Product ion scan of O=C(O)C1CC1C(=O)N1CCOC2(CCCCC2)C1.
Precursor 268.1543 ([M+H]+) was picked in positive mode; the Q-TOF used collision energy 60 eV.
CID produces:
major [over 30%] | 67.0549	70.0296	94.0292	95.0133	95.0863
moderate [5 to 30%] | 82.0661	93.0704	138.0558
